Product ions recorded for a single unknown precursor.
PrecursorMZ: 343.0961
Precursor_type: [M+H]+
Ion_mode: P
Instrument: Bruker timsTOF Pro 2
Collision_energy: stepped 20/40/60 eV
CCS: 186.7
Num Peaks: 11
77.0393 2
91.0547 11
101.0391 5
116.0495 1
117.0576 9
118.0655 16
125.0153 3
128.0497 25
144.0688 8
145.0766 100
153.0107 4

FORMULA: C17H15ClN4O2
GROUPS: amide, alcohol, benzene ring, aryl chloride
SMILES: c1(NC(=O)c2cccc(Cl)c2C)ccc(-n2cc(CO)nn2)cc1
